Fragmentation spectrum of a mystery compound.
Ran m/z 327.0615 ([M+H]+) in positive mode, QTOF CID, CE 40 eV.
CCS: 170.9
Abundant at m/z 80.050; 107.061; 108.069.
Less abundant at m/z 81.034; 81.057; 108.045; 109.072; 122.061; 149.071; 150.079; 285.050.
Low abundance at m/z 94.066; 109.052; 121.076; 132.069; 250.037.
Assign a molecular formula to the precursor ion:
C14H13F2N2O3S+
Which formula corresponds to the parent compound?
C14H12F2N2O3S
RDBE:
9
Please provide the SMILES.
CC(=O)Nc1cccc(NS(=O)(=O)c2cc(F)cc(F)c2)c1
